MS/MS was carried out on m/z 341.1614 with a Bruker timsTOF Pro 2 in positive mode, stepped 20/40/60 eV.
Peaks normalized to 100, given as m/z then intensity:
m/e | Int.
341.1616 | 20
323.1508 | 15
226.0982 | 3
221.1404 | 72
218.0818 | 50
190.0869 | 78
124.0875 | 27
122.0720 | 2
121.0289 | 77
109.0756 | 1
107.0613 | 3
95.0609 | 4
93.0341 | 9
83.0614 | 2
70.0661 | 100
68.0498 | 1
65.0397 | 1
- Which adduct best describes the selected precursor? [M+H]+
- Formula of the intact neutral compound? C18H20N4O3
- Annotate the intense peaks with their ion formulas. 323.1508 C18H19N4O2+; 221.1404 C11H17N4O+; 218.0818 C12H12NO3+; 190.0869 C11H12NO2+; 124.0875 C6H10N3+; 121.0289 C7H5O2+; 93.0341 C6H5O+; 70.0661 C4H8N+
- Structural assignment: Cc1nccc(CNC(=O)C2CCCN2C(=O)c2ccccc2O)n1
